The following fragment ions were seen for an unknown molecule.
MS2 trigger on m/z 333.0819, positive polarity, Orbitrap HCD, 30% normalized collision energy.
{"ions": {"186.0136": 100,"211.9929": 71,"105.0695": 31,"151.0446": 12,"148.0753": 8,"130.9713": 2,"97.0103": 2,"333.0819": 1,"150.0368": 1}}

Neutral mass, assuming [M+H]+: 333.0819 - 1.0073 = 332.0746 Da.
The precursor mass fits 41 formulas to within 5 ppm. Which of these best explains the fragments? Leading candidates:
C16H17N2O2PS -0.6 ppm, 100%
C15H13FN4O2S +0.9 ppm, 100%
C17H17ClN2OS -1.2 ppm, 100%
Coverage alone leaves C17H17ClN2OS and C16H17N2O2PS tied. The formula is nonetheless C17H17ClN2OS (-1.2 ppm, RDBE 10).
Proposed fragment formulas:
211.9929 C9H7ClNOS+, loss of C8H11N
186.0136 C8H9ClNS+, loss of C9H9NO
151.0446 C8H9NS+, loss of C9H9ClNO
148.0753 C9H10NO+, loss of C8H8ClNS
105.0695 C8H9+, loss of C9H9ClN2OS
Annotation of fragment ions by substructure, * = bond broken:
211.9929 *C(=O)c1cc2sc(Cl)cc2n1CC
186.0136 *c1cc2sc(Cl)cc2n1CC
151.0446 *c1cc2c(cc(*)n2CC)s1
148.0753 *C(=O)NCCc1ccccc1
The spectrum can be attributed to 2-chloro-4-ethyl-N-(2-phenylethyl)-4H-thieno[3,2-b]pyrrole-5-carboxamide, C17H17ClN2OS, CCn1c(C(=O)NCCc2ccccc2)cc2sc(Cl)cc21.
